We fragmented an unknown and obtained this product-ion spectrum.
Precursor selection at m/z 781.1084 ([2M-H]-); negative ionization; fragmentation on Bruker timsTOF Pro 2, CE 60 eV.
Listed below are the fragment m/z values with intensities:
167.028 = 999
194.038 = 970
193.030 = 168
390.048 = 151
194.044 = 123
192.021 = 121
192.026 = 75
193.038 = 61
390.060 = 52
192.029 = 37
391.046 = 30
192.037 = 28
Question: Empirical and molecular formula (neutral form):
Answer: C16H14FN5O2S2
Question: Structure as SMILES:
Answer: Cc1nc(SCc2nnc(C(=O)Nc3ccc(F)cc3)s2)nc(O)c1C
